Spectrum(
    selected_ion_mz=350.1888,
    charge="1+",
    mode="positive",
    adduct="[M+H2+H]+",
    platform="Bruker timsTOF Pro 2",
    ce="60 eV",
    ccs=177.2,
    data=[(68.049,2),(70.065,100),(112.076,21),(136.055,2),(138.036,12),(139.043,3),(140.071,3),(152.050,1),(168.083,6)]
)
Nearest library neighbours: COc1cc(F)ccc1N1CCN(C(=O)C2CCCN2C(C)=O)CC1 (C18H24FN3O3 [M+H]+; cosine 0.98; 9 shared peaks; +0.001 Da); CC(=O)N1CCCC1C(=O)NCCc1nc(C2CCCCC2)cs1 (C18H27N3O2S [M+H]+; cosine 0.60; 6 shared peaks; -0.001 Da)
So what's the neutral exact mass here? 347.1667
Based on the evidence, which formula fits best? C18H25N3O2S
Unsaturation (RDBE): 8
Structural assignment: Cc1ccc(S(=O)(=O)C2CCCCC2NCc2ccnn2C)cc1
